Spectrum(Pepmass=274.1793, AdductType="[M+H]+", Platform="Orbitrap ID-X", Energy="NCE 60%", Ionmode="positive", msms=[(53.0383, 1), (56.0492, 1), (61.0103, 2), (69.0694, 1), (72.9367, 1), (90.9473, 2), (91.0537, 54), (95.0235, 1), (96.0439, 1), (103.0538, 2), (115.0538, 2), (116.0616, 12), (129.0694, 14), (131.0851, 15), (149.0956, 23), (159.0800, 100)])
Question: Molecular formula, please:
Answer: C17H23NO2
Question: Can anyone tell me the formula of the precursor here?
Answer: C17H24NO2+
Question: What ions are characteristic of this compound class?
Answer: 91.0537 = benzyl/tropylium
Question: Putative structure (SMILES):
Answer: C1CCc2ccc(C(=O)N3CCCC(C)(O)C3)cc2C1
